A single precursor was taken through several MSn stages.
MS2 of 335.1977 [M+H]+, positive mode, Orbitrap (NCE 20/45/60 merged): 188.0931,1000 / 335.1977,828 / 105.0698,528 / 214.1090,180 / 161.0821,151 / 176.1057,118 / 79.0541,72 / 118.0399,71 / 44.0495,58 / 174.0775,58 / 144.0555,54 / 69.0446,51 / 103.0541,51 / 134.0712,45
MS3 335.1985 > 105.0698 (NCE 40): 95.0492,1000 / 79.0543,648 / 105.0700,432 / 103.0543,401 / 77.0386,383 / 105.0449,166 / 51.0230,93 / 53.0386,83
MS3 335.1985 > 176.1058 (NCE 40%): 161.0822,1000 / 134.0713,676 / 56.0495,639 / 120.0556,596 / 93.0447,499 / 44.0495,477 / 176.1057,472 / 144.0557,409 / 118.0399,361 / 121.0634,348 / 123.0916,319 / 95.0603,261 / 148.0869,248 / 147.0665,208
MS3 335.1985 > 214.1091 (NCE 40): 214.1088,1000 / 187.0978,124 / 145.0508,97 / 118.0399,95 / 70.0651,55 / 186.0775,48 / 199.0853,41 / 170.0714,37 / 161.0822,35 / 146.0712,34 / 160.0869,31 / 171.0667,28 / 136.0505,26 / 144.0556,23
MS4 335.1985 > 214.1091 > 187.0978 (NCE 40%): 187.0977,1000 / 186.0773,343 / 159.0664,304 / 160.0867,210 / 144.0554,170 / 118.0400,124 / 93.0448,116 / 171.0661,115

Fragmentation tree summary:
C19H23N6+ -(C11H14N6)-> C8H9+
C19H23N6+ -(C10H11N2)-> C9H12N4+
C19H23N6+ -(C8H11N)-> C11H12N5+ -(CHN)-> C10H11N4+
Q: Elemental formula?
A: C19H22N6
Q: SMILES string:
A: c1ccc(CCN2CCN(c3cc(-n4ccnc4)ncn3)CC2)cc1
